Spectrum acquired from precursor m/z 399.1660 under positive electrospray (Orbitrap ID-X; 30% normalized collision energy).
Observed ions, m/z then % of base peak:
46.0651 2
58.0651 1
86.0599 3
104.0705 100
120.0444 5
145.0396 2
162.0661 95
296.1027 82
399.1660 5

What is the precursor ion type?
[M+H]+
Fragment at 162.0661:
C8H8N3O+
What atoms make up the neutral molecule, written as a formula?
C20H22N4O5
Class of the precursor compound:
Depsides and depsidones
Structural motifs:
ester; amide; guanidine; benzene ring
Best-matching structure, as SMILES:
CN(C)C(=O)COC(=O)Cc1ccc(OC(=O)c2ccc(N=C(N)N)cc2)cc1
Name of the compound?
Camostat Mesilate
